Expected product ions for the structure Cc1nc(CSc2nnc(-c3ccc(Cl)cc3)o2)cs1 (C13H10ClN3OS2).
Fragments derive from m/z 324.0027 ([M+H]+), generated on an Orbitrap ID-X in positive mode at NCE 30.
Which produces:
strong (>30%): 112.0211
medium (5-30%): 130.0317 70.9946
